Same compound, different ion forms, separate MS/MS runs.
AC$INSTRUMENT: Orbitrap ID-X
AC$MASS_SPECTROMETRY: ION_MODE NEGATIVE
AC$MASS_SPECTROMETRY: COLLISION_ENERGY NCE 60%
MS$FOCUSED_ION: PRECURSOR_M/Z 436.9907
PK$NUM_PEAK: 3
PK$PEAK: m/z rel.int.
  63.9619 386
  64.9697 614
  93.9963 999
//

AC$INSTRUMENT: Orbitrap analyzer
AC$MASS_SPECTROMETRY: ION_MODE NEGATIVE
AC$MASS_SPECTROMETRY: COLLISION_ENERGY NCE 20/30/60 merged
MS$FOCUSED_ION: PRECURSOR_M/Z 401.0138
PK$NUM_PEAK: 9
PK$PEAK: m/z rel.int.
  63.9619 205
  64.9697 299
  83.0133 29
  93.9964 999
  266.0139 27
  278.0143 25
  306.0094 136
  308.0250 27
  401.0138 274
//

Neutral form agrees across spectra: 402.0213 from 436.9907 as [M+Cl]-; 402.0211 from 401.0138 as [M-H]-.
Q: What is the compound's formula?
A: C16H16Cl2N2O4S
Q: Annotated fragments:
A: from the [M+Cl]- precursor, 93.9963 CH4NO2S-, 64.9697 HO2S-, 63.9619 O2S-
Q: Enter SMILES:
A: CNS(=O)(=O)c1cc(C(=O)N2CCc3c(Cl)cc(Cl)cc3C2)c(C)o1
Q: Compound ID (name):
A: 4-(5,7-dichloro-1,2,3,4-tetrahydroisoquinoline-2-carbonyl)-N,5-dimethylfuran-2-sulfonamide
